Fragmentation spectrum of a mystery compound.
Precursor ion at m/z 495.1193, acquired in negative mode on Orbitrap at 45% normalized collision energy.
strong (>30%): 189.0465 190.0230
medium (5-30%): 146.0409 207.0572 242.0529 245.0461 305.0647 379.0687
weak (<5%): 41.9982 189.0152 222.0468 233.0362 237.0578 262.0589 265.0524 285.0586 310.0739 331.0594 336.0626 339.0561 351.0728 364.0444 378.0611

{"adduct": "[M-H]-", "formula": "C24H16F4N6O2", "smiles": "O=C(N)c1cc(C(=O)Nc2c(C(F)(F)F)nn(Cc3ccc(C#N)cc3)c2C)c2ccc(F)cc2n1"}
